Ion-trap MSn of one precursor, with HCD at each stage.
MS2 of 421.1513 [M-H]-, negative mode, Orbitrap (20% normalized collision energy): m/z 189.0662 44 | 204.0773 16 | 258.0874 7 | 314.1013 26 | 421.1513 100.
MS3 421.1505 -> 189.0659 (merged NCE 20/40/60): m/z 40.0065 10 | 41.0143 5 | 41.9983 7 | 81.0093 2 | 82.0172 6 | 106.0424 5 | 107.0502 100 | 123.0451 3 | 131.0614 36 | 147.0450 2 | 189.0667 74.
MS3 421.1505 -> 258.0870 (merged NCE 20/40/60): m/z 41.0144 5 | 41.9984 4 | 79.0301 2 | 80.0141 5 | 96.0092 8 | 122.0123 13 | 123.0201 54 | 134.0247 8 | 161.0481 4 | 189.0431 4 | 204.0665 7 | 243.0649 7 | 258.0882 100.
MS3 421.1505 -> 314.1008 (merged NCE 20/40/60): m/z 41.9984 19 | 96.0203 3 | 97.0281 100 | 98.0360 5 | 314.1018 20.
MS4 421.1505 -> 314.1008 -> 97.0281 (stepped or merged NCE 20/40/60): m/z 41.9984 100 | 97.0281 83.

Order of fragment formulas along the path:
C22H21N4O5- -(C9H9NO2)-> C13H12N3O3-
C22H21N4O5- -(C7H7O)-> C15H14N4O4- -(C12H11NO3)-> C3H3N3O-
{"formula": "C22H22N4O5", "smiles": "C1C(c2nnc(NC(=O)COc3ccc(C)cc3)o2)CC(=O)N1c1ccc(OC)cc1", "name": "N-{5-[1-(4-methoxyphenyl)-5-oxopyrrolidin-3-yl]-1,3,4-oxadiazol-2-yl}-2-(4-methylphenoxy)acetamide"}
